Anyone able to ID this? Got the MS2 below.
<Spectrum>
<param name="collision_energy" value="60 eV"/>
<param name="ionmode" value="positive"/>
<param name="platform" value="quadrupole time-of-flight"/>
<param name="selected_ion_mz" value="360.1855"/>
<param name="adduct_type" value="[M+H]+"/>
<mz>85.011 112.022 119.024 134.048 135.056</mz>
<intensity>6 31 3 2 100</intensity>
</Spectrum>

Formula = C18H25N5OS
Smiles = Cc1cc(NC(=O)N2CCC(CN(C)Cc3scnc3C)C2)ccn1
